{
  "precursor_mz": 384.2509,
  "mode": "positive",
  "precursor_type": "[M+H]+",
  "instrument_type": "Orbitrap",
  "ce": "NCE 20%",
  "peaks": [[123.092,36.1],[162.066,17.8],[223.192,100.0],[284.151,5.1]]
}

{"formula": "C20H29N7O", "fragments": "223.192 C12H23N4+; 162.066 C8H8N3O+; 123.092 C7H11N2+", "smiles": "CCCn1cc(CN2CCCN(C(=O)Nc3ccc(C4CC4)nn3)CC2)cn1"}
